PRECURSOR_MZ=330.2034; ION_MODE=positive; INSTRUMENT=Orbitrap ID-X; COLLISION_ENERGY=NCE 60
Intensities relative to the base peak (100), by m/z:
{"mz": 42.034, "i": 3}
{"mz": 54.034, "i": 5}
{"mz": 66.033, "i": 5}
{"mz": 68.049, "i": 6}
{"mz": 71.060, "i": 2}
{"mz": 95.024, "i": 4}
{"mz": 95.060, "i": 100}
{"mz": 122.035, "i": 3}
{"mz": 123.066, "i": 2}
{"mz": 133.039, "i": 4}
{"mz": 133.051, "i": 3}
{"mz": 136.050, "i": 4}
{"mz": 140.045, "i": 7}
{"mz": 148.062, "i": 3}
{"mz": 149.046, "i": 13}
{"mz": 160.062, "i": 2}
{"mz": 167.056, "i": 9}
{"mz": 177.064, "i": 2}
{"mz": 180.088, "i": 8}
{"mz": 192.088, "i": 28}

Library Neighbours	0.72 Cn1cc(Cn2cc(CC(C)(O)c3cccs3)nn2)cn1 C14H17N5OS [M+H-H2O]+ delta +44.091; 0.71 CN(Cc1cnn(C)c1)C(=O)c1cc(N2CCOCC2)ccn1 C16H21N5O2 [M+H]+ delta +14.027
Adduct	[M+H]+
Candidate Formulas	C12H28FN3O6 (-0.3 ppm), C16H23N7O (-0.9 ppm), C21H25F2N (+1.9 ppm), C13H29F2N3O2S (+3.9 ppm); 9 CHNOPSFCl formulas within 5 ppm
Formula	C16H23N7O
Smiles	COc1nc(N(C)Cc2cnn(C)c2)nc2c1cnn2C(C)(C)C
